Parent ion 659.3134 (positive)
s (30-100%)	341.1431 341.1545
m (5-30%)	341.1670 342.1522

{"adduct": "[2M+Na]+", "formula": "C15H22N6S", "instrument": "Bruker timsTOF Pro 2", "collision_energy": "20 eV", "ccs": "267.6"}
